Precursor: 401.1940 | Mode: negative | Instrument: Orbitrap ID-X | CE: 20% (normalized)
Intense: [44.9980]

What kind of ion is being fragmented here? [M+HCOO]-. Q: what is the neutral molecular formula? C18H24N6O2. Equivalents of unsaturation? 10. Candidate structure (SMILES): NC(=O)CCN(Cc1ccccc1)C(=O)c1cn(C2CCNCC2)nn1.
